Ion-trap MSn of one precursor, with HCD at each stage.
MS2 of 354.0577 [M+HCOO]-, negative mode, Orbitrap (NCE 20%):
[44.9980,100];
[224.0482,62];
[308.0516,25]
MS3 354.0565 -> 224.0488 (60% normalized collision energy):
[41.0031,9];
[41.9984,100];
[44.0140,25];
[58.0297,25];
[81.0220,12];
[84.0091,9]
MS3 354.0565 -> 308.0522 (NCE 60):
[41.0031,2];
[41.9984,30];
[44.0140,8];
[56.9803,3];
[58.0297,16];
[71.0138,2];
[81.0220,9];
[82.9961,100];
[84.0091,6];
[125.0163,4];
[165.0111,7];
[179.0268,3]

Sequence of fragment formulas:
C16H17ClNO4S- -(C5H6O2S)-> C11H11ClNO2-
C16H17ClNO4S- -(CH2O2)-> C15H15ClNO2S-
Formula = C15H16ClNO2S
Smiles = O=C(CCc1cccc(Cl)c1)NCC(O)c1cccs1
